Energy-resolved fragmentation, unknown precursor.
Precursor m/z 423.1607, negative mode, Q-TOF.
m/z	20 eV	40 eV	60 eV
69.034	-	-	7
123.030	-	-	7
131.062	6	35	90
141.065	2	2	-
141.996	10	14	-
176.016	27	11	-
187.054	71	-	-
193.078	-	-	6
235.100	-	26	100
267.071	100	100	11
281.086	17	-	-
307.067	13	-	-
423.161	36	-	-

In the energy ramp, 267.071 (C14H11N4S-) starts as the base peak and 235.100 (C14H11N4-) ends as it.
Question: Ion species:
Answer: [M-H]-
Question: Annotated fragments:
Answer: 307.067 C16H11N4OS-; 281.086 C15H13N4S-; 267.071 C14H11N4S-; 235.100 C14H11N4-; 187.054 C7H11N2O2S-; 141.996 C5H4NO2S-
Question: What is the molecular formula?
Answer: C21H24N6O2S
Question: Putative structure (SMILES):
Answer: Cc1ccccc1-n1c(SCC(=O)NC(C)C(=O)N(C)C)nnc1-c1ccncc1
